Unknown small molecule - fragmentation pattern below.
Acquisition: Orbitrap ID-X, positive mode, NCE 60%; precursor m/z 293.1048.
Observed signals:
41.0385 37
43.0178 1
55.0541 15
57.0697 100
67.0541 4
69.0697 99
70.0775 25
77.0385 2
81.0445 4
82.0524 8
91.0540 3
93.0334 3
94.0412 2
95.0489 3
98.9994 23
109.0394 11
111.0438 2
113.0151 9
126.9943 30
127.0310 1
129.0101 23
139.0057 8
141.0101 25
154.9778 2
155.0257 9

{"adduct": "[M+H]+", "neutral_mass": "292.0979", "precursor_ion": "C15H18ClN2O2+", "fragments": "141.0101 C7H6ClO+; 126.9943 C6H4ClO+; 69.0697 C5H9+; 57.0697 C4H9+; 41.0385 C3H5+", "diagnostic_ions": "57.0697 = butyl cation", "formula": "C15H17ClN2O2", "rdbe": "8", "class": "Benzenoids > Phenol ethers", "groups": "ketone; benzene ring; imidazole; aryl chloride", "smiles": "CC(C)(C)C(=O)C(Oc1ccc(Cl)cc1)n1ccnc1", "name": "Climbazole"}
